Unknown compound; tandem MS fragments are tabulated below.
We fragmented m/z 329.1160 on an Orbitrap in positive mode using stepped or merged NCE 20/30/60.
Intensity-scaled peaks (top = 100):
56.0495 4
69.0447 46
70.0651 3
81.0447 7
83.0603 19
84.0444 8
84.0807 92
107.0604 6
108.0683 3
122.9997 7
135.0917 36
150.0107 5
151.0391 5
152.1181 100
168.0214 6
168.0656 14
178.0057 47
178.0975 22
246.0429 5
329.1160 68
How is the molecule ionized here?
[M+H]+
Which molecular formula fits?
C17H17ClN4O
Putative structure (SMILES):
O=C(c1cc2cc(Cl)ccc2[nH]1)N1CCCCC1c1ncc[nH]1
